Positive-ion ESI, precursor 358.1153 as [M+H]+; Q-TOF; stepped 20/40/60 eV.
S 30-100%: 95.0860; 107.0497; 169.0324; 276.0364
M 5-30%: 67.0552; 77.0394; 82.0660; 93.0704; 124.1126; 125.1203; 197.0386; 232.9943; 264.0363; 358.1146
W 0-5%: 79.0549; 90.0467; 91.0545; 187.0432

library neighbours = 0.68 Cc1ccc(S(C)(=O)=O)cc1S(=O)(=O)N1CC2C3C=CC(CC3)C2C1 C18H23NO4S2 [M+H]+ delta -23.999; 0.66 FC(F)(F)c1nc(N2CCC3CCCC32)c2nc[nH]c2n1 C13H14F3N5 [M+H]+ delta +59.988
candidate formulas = C16H23NO4S2 (+3.3 ppm), C17H19F3NO2P (-7.1 ppm), C14H14F3N5O3 (+8.8 ppm), C12H16F5N5S (+9.4 ppm); 90 CHNOPSFCl formulas within 10 ppm
formula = C16H23NO4S2
fragments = 276.0364 C10H14NO4S2+; 264.0363 C9H14NO4S2+; 232.9943 C8H9O4S2+; 169.0324 C8H9O2S+; 125.1203 C8H15N+; 95.0860 C7H11+; 82.0660 C5H8N+; 67.0552 C5H7+
diagnostic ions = 77.0394 = phenyl
smiles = Cc1ccc(S(C)(=O)=O)cc1S(=O)(=O)N(C)CC1CC=CCC1
